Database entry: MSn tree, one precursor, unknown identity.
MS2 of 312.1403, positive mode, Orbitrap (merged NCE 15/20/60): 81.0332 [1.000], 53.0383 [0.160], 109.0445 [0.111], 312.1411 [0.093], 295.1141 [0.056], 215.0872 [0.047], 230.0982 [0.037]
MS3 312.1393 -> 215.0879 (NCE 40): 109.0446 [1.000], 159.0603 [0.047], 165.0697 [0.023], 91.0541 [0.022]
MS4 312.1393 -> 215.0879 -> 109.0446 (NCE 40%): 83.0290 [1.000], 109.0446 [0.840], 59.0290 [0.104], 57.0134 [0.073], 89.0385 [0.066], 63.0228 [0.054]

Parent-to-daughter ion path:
C19H19FNO2+ -(C5H7NO)-> C14H12FO+ -(C7H6O)-> C7H6F+
Q: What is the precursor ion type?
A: [M+H]+
Q: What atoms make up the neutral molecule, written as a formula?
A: C19H18FNO2
Q: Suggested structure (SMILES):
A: Fc1ccccc1COc1cccc(CNCc2ccco2)c1
Q: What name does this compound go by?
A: 1-{3-[(2-fluorobenzyl)oxy]phenyl}-N-(furan-2-ylmethyl)methanamine
